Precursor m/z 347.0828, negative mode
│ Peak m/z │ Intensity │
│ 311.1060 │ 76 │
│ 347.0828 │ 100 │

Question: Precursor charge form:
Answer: [M+Cl]-
Question: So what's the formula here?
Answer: C14H20N2O4S
Question: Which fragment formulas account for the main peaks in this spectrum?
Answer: 311.1060 C14H19N2O4S-
Question: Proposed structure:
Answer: Cc1cc(S(N)(=O)=O)cc(C(=O)NCC2CCCO2)c1C
Question: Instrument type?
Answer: Orbitrap ID-X
Question: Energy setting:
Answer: 15% (normalized)
